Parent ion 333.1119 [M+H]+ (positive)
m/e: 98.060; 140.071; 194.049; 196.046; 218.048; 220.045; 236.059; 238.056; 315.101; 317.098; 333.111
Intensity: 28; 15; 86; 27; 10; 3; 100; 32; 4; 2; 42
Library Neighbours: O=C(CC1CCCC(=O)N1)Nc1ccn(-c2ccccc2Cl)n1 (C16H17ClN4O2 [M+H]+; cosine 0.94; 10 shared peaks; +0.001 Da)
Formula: C16H17ClN4O2
Smiles: O=C(CC1CCCC(=O)N1)Nc1ccn(-c2ccc(Cl)cc2)n1
Name: N-[1-(4-chlorophenyl)-1H-pyrazol-3-yl]-2-(6-oxopiperidin-2-yl)acetamide
Instrument: Bruker timsTOF Pro 2
Collision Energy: 20 eV
Ccs: 182.8
